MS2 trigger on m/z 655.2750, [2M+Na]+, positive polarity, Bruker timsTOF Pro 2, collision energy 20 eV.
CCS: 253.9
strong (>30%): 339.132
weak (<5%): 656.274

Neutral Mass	316.1423
Formula	C17H20N2O4
